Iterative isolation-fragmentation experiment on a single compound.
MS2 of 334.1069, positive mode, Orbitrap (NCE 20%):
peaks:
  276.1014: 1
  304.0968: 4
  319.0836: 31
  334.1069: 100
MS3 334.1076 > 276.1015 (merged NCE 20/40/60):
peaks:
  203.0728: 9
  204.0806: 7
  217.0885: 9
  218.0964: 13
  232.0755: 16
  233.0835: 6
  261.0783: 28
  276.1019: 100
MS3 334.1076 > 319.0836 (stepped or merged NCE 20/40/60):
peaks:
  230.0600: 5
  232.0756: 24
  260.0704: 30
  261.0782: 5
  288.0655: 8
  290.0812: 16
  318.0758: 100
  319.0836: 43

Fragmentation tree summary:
C20H16NO4+ -(C2H2O2)-> C18H14NO2+
C20H16NO4+ -(CH3)-> C19H13NO4+
{"adduct": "[M+H]+", "formula": "C20H15NO4", "name": "Dihydrosanguinarine", "smiles": "CN1Cc2c(ccc3c2OCO3)-c2ccc3cc4c(cc3c21)OCO4"}
